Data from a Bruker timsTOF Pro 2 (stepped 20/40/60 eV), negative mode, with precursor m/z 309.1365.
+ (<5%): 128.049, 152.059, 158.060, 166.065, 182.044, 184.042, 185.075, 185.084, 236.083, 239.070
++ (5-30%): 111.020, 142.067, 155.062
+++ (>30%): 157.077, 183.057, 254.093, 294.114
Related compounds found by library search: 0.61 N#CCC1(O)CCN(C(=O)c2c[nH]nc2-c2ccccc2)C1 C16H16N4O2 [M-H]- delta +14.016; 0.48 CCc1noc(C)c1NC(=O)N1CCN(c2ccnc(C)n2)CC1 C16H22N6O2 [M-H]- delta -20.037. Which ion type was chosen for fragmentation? [M-H]-. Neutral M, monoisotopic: 310.1430. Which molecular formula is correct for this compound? C17H18N4O2. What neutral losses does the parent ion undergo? CH3 (a methyl radical) to 294.114. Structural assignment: CCc1noc(C)c1NC(=O)NCc1ccc2ncccc2c1.
